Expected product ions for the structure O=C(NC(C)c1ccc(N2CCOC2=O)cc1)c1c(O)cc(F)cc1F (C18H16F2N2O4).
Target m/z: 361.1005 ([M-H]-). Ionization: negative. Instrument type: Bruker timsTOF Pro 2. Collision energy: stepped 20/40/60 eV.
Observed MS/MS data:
89.004	28
109.010	7
129.016	100	C6H3F2O-
361.101	98	C18H15F2N2O4-
